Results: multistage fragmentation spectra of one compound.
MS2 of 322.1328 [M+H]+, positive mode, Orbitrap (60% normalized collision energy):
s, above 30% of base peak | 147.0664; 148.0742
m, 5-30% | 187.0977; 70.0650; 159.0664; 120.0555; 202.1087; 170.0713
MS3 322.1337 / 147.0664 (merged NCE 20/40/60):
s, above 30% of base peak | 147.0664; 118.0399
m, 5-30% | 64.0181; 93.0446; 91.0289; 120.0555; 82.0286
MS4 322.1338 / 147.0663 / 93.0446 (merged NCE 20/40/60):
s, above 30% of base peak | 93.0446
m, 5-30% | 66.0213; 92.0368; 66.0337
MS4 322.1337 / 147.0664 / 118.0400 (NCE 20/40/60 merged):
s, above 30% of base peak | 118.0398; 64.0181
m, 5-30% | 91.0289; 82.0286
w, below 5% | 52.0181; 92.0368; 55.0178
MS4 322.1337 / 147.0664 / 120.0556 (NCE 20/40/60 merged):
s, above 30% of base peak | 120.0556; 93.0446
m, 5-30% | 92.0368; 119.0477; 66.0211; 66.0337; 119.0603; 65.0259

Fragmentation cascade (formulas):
C14H20N5O2S+, minus C7H13NO2S gives C7H7N4+, minus C2H2N2 gives C5H5N2+
C14H20N5O2S+, minus C7H13NO2S gives C7H7N4+, minus CH3N gives C6H4N3+
C14H20N5O2S+, minus C7H13NO2S gives C7H7N4+, minus CHN gives C6H6N3+
Assigned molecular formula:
C14H19N5O2S
What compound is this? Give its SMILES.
CN(C1CCN(c2ncnc3[nH]ccc23)C1)S(=O)(=O)C1CC1
Title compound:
N-methyl-N-(1-{7H-pyrrolo[2,3-d]pyrimidin-4-yl}pyrrolidin-3-yl)cyclopropanesulfonamide
